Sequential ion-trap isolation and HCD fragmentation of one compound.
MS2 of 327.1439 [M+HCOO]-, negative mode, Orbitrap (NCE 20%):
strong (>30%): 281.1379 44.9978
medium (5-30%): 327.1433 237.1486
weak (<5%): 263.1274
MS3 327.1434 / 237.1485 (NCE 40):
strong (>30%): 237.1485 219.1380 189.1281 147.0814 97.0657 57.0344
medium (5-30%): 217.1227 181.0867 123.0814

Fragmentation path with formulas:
C16H23O7-, minus C2H2O4 gives C14H21O3-
Formula: C15H22O5
Class: Lipids and lipid-like molecules > Prenol lipids > Terpene lactones
Smiles: O=C1OCC2=C1CC(C)(O)C1CC(C)(CO)CC1C2O
Name: Lactarorufin B
Reported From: Lactarius rufus, Lactarius aurantiacus
